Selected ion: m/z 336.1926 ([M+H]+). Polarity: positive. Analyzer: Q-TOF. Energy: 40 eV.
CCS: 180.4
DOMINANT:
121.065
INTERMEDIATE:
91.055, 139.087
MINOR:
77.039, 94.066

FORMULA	C17H25N3O4
SMILES	COc1cccc(COCC(=O)NC2CCN(CC(N)=O)CC2)c1
